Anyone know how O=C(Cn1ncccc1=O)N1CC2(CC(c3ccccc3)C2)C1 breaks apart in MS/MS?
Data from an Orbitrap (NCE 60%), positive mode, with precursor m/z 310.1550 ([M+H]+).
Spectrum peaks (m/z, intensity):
mz,intensity
54.034,2
56.049,2
79.054,3
81.044,13
82.065,2
91.054,48
97.039,39
109.039,100
115.054,5
127.050,12
128.062,3
129.070,20
137.034,12
142.077,4
